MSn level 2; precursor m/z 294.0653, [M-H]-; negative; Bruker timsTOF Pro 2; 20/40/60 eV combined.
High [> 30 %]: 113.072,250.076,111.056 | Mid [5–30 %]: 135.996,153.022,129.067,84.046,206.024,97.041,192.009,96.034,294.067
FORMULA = C13H14ClN3O3
GROUPS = carboxylic acid; tertiary amine; benzene ring; aryl chloride
SMILES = CC(C(=O)O)N(C)Cc1nc(-c2cccc(Cl)c2)no1
NAME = 2-({[3-(3-chlorophenyl)-1,2,4-oxadiazol-5-yl]methyl}(methyl)amino)propanoic acid
